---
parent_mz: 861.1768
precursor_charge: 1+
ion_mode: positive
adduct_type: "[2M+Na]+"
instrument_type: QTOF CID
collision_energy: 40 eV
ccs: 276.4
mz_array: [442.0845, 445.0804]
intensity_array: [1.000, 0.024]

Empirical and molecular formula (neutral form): C22H17N3O4S
